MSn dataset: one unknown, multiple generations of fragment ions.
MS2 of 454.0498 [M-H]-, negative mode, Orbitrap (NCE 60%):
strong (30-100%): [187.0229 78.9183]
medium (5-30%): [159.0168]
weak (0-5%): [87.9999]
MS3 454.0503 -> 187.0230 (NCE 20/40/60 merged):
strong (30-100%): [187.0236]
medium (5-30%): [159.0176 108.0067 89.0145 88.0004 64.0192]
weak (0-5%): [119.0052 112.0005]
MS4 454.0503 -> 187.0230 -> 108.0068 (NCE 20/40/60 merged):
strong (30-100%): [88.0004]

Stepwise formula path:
C18H16BrF3N5O- -(C12H14BrNO)-> C6H2F3N4-
Formula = C18H17BrF3N5O
Smiles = FC(F)(F)c1nnc2ccc(NCC3(c4cccc(Br)c4)CCOCC3)nn12
